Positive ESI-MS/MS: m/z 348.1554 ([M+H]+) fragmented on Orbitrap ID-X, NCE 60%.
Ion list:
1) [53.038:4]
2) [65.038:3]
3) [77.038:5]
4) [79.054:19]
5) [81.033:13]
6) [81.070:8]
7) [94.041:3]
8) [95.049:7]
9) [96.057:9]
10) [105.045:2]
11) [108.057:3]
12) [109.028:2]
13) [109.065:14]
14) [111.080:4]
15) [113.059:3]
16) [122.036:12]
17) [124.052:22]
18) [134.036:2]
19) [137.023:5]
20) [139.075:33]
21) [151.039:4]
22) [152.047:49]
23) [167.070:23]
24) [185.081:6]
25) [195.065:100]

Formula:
C17H21N3O5
Structure, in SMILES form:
COc1cc(C(=O)NCc2nc(=O)c(C)c(C)[nH]2)cc(OC)c1OC
